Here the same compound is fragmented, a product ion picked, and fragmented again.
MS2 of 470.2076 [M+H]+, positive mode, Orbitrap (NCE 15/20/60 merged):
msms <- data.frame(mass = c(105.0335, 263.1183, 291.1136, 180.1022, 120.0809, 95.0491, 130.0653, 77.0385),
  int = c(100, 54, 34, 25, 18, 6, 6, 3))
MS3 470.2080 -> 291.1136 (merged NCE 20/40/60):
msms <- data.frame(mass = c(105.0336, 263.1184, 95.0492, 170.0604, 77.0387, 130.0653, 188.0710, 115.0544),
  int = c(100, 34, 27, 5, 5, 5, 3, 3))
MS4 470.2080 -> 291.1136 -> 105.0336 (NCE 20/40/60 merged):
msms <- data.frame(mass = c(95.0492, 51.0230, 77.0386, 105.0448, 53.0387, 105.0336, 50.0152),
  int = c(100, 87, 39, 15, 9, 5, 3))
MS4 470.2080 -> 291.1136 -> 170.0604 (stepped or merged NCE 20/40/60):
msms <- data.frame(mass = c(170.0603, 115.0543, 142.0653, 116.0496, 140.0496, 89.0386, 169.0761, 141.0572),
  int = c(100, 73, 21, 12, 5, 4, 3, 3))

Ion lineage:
C28H28N3O4+ -(C10H13NO2)-> C18H15N2O2+ -(C11H10N2O)-> C7H5O+
C28H28N3O4+ -(C10H13NO2)-> C18H15N2O2+ -(C7H7NO)-> C11H8NO+
formula: C28H27N3O4
smiles: COC(=O)C(Cc1ccccc1)NC(=O)C(Cc1c[nH]c2ccccc12)NC(=O)c1ccccc1
